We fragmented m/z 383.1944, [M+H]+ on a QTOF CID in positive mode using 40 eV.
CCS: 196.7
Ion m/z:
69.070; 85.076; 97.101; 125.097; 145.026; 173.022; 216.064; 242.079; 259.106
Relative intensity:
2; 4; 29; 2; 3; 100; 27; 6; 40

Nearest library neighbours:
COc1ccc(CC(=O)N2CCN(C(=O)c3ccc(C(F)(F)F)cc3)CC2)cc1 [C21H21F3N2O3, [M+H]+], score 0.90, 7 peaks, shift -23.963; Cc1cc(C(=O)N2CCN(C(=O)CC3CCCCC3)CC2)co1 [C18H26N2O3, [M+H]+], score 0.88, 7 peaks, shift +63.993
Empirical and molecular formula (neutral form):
C20H25F3N2O2
Suggested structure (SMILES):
O=C(CC1CCCCC1)N1CCN(C(=O)c2cccc(C(F)(F)F)c2)CC1
Which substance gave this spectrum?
2-cyclohexyl-1-{4-[3-(trifluoromethyl)benzoyl]piperazin-1-yl}ethan-1-one
